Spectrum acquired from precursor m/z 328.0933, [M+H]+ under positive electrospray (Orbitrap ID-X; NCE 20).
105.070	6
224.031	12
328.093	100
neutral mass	327.0864
formula	C17H17N3S2
precursor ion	C17H18N3S2+
fragments	224.031 C9H10N3S2+; 105.070 C8H9+
smiles	Nc1nc(SCCc2ccccc2)nc2sc3c(c12)CCC3
